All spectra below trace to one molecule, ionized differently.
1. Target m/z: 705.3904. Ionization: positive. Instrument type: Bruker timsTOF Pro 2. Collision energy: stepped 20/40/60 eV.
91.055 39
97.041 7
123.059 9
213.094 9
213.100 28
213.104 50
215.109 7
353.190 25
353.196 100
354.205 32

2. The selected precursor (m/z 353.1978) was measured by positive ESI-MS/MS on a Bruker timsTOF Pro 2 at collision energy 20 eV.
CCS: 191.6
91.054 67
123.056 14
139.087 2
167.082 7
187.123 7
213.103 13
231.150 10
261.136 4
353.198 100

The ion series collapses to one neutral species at 352.1916 from 705.3904 as [2M+H]+; 352.1905 from 353.1978 as [M+H]+.
formula	C20H24N4O2
fragments	from the [M+H]+ precursor, 213.103 C13H13N2O+; 187.123 C12H15N2+; 167.082 C8H11N2O2+; 123.056 C6H7N2O+; 91.054 C7H7+
smiles	CCc1c(C(=O)N2CCCC3C(=O)NCC32)cnn1Cc1ccccc1
